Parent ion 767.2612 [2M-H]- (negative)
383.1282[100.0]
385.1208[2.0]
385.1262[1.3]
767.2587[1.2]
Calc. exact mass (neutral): 384.1355
From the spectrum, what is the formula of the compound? C17H24N2O6S
Instrument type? Bruker timsTOF Pro 2
Energy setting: 20 eV
Collision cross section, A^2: 258.0
